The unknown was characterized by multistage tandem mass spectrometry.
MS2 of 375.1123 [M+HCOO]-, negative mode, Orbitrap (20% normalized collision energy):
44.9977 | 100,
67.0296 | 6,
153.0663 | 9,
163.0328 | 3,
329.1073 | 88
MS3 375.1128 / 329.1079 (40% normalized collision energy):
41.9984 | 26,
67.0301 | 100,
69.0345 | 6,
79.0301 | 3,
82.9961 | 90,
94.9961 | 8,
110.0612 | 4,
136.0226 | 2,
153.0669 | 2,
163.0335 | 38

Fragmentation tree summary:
C17H19N4O4S-, minus CH2O2 gives C16H17N4O2S-
FORMULA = C16H18N4O2S
SMILES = N(CC(c1cccs1)n1cccn1)C(=O)Cc1c(C)noc1C
